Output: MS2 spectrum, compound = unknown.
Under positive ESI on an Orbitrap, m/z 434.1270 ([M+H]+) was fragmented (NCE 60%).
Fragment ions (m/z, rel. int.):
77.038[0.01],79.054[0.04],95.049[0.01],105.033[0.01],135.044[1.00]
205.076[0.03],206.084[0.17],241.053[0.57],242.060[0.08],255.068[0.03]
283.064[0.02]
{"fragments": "241.053 C14H10ClN2+, 206.084 C14H10N2+, 135.044 C8H7O2+", "formula": "C24H20ClN3O3", "groups": "amide; benzene ring; pyridine; imidazole; aryl chloride", "name": "N-[(2H-1,3-BENZODIOXOL-5-YL)METHYL]-3-[2-(4-CHLOROPHENYL)IMIDAZO[1,2-A]PYRIDIN-3-YL]PROPANAMIDE", "smiles": "O=C(CCc1c(-c2ccc(Cl)cc2)nc2ccccn12)NCc1ccc2c(c1)OCO2"}
